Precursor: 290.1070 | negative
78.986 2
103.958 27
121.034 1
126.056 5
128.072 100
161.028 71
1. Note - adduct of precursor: [M-H]-
2. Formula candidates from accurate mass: C12H21NO5S (+0.8 ppm), C12H18FNO6 (+8.5 ppm), C11H22N3O2PS (-9.5 ppm); 29 CHNOPSFCl formulas within 10 ppm
3. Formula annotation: C12H21NO5S
4. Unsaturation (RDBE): 3
5. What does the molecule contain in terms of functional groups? carboxylic acid; amide; sulfone; piperidine
6. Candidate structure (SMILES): CC(C)(C)S(=O)(=O)CC(=O)N1CCC(C(=O)O)CC1
7. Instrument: Bruker timsTOF Pro 2
8. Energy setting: 40 eV
9. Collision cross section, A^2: 171.3
